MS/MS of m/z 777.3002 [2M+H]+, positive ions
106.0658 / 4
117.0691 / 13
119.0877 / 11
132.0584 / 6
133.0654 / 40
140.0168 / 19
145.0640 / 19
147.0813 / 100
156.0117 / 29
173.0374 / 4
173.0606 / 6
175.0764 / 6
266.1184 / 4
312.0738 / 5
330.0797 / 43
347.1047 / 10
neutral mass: 388.1457
formula: C20H24N2O4S
smiles: c1(OCC(=O)Nc2ccc(S(=O)(=O)NC(C)C)cc2)ccc2c(c1)CCC2
instrument: Bruker timsTOF Pro 2
collision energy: 60 eV
ccs: 281.7
